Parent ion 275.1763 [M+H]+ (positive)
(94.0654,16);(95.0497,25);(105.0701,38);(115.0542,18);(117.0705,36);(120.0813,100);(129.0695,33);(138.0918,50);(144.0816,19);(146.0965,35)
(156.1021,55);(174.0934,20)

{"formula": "C16H22N2O2", "fragments": "156.1021 C8H14NO2+; 146.0965 C10H12N+; 138.0918 C8H12NO+; 129.0695 C10H9+; 120.0813 C8H10N+; 117.0705 C9H9+; 105.0701 C8H9+; 95.0497 C6H7O+", "smiles": "O=C(C(O)C1CCC1)N1CCNC(c2ccccc2)C1", "instrument": "Bruker timsTOF Pro 2", "collision_energy": "40 eV", "ccs": "170.4"}
